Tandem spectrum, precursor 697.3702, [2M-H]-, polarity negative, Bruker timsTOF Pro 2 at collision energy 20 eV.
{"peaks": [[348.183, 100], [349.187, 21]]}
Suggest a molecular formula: C19H27NO5.
